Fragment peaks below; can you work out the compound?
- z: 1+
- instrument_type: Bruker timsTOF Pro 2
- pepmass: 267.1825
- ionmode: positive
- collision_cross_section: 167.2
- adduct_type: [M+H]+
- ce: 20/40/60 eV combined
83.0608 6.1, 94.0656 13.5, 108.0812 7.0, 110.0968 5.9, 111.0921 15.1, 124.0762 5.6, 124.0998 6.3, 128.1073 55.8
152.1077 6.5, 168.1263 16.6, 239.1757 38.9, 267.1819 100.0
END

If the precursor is [M+H]+, then M = 267.1825 - 1.0073 = 266.1752 Da.
7 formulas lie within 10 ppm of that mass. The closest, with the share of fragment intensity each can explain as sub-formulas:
C10H23FN4O3 -0.7 ppm, 53%
C11H27N2O3P -2.7 ppm, 31%
C13H22N4O2 +3.6 ppm, 100%
C10H26N4O2S -9.1 ppm, 31%
Record: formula C13H22N4O2; mass accuracy +3.6 ppm; RDBE 5; chosen by fragment support.
Proposed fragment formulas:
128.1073 C7H14NO+, loss of C6H9N3O
110.0968 C7H12N+, loss of C6H11N3O2
108.0812 C7H10N+, loss of C6H13N3O2
94.0656 C6H8N+, loss of C7H15N3O2
Substructure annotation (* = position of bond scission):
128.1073 *CN1CC(C)OC(C)C1
The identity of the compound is CC1CN(Cc2cn(C3CCOC3)nn2)CC(C)O1, formula C13H22N4O2.
